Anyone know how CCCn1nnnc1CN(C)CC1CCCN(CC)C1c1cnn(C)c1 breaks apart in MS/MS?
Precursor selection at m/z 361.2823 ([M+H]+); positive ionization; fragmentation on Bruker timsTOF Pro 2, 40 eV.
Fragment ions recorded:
97.0768[100] [C5H9N2+],168.1252[30] [C7H14N5+],135.0923[21] [C8H11N2+],95.0612[21] [C5H7N2+],206.1661[13] [C12H20N3+],192.1504[9] [C11H18N3+],178.1346[6] [C10H16N3+],149.1078[4] [C9H13N2+],124.1128[4] [C8H14N+],161.1081[3] [C10H13N2+],99.0671[3] [C3H7N4+]
